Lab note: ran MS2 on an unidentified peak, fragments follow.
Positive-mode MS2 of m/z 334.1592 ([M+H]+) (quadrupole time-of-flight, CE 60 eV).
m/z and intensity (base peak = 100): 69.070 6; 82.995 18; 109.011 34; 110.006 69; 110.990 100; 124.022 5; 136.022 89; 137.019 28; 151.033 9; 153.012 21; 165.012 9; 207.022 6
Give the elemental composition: C17H23N3O2S
What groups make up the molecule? amide; piperidine; thiophene
Suggested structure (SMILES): c1sccc1-c1nnc(CCC(=O)N2CCCCC2C(C)C)o1
